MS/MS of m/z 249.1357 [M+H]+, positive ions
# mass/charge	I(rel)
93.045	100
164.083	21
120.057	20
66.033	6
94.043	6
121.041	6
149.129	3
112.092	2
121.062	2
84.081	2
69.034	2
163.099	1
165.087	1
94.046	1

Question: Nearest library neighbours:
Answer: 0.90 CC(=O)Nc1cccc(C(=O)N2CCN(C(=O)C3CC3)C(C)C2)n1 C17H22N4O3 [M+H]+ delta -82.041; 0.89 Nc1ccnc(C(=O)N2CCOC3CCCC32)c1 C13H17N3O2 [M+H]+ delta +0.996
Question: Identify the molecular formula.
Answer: C12H16N4O2
Question: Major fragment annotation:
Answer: 164.083 C8H10N3O+; 120.057 C6H6N3+; 93.045 C5H5N2+
Question: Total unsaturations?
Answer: 7
Question: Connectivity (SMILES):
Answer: CCC1C(=O)NCCN1C(=O)c1cccc(N)n1
Question: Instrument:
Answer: Bruker timsTOF Pro 2
Question: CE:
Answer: 40 eV
Question: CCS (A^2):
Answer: 157.6
